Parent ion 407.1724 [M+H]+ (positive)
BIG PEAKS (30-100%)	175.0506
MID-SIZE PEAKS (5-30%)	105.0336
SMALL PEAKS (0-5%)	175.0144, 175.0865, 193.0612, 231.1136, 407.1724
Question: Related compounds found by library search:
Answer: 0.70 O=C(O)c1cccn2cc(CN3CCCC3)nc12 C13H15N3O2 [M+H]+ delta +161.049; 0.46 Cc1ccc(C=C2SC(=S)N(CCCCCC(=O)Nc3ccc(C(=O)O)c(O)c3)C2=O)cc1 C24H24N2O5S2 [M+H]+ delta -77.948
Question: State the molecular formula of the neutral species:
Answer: C22H22N4O4
Question: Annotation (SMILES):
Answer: COc1ccnc2[nH]cc(C(=O)C(=O)N3CCN(C(=O)c4ccccc4)CC3C)c12
Question: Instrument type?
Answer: Orbitrap ID-X
Question: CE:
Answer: NCE 20%
